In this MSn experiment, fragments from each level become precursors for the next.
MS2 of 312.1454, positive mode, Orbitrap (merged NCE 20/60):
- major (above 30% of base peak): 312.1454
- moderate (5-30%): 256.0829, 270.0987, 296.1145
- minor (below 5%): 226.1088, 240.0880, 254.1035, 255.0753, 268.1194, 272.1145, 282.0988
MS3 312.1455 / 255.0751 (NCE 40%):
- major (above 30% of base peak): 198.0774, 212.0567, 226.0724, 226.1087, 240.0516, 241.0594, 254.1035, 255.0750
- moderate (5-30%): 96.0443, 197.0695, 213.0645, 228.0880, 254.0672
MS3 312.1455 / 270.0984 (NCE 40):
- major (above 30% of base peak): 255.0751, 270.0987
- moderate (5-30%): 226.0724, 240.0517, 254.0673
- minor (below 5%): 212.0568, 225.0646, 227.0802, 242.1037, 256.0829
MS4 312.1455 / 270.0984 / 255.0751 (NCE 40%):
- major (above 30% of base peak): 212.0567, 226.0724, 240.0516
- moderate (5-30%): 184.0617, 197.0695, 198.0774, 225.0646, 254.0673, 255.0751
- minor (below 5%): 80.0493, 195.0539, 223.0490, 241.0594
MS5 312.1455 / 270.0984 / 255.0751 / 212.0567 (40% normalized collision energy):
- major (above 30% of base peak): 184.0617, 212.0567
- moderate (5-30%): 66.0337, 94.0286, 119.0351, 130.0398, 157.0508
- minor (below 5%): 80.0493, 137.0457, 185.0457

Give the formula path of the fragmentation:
C16H18N5O2+, minus C4H9 gives C12H9N5O2+
C16H18N5O2+, minus C3H6 gives C13H12N5O2+, minus CH3 gives C12H9N5O2+
Q: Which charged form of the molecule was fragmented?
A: [M+H]+
Q: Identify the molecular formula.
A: C16H17N5O2
Q: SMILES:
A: COc1cc(Nc2ncnc3c2ncn3C2CC2)cc(OC)c1
